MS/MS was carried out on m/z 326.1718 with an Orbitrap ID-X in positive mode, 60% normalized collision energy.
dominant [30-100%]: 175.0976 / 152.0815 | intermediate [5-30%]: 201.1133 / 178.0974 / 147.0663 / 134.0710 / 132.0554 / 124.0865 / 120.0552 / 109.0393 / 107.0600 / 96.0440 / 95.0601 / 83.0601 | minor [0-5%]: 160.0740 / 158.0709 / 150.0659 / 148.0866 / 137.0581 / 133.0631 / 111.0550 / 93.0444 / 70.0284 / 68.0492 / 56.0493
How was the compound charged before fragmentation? [M+H]+
Proposed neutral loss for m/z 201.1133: C5H7N3O
Formula: C16H19N7O
Groups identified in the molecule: methoxy, piperazine, pyrazole, pyrimidine
Please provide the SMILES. COc1ccnc(N2CCN(c3nccn4nc(C)cc34)CC2)n1
Give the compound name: 4-methoxy-2-(4-{2-methylpyrazolo[1,5-a]pyrazin-4-yl}piperazin-1-yl)pyrimidine
